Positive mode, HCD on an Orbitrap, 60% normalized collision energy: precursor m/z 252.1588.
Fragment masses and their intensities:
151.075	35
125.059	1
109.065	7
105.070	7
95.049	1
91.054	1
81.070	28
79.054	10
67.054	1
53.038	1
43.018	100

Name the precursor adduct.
[M+H]+
Molecular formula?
C14H21NO3
What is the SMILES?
Cc1oc(C(C)C)cc1C(=O)NCC1CCCO1
Identity:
2-methyl-N-[(oxolan-2-yl)methyl]-5-(propan-2-yl)furan-3-carboxamide
